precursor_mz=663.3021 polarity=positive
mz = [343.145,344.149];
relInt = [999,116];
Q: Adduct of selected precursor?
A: [2M+Na]+
Q: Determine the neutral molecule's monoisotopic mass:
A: 320.1558
Q: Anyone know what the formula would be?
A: C17H24N2O2S
Q: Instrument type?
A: Bruker timsTOF Pro 2
Q: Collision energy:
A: 20 eV
Q: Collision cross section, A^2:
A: 296.7
